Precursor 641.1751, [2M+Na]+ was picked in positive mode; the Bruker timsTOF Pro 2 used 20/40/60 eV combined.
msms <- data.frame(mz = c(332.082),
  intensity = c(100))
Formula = C14H13F2N3O3
